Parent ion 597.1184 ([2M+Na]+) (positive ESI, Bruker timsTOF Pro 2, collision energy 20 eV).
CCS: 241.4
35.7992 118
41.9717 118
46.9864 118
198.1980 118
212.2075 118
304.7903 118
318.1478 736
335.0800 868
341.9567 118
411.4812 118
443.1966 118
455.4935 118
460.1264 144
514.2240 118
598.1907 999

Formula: C12H17NO3S2
Write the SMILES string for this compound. CC1(c2ccc(S(=O)(=O)N3CCOCC3)s2)CC1
